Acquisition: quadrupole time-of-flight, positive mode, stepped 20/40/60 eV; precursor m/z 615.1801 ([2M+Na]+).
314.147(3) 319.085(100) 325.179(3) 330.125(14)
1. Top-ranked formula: C12H16N4O3S
